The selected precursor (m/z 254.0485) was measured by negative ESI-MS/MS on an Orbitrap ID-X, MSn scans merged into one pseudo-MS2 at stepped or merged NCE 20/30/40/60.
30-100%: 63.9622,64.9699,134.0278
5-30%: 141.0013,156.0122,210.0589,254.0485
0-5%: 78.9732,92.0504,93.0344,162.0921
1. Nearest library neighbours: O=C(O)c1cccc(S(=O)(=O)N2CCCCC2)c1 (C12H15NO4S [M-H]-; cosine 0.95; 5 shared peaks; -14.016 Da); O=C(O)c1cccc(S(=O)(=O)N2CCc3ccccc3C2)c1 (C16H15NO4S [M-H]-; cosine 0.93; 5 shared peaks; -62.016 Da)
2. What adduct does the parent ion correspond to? [M-H]-
3. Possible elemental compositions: C6H14ClN5O2S (+0.4 ppm), C12H6FN5O (+0.5 ppm), C14H10ClN3 (-2.2 ppm), C11H13NO4S (-3.0 ppm), C9H7F2N5O2 (-3.9 ppm); 8 CHNOPSFCl formulas within 5 ppm
4. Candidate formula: C11H13NO4S
5. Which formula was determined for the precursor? C11H12NO4S-
6. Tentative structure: O=C(O)c1cccc(S(=O)(=O)N2CCCC2)c1
